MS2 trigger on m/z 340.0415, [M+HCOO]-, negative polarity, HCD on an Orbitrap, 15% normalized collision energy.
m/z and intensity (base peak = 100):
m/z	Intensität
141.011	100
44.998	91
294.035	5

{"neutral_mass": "295.0434", "formula": "C14H14ClNO2S", "rdbe": "8", "smiles": "Cc1cc(Cl)ccc1OCCNC(=O)c1cccs1"}
